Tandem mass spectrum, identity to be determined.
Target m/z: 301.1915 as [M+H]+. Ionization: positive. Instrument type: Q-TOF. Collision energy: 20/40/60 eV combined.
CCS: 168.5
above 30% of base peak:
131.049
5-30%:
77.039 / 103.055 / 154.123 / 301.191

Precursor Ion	C18H25N2O2+
Formula	C18H24N2O2
Rdbe	8
Groups	secondary amine, tertiary amine, benzene ring, piperidine, furan
Smiles	c1ccc2oc(CNC3CCN(C4CCOC4)CC3)cc2c1
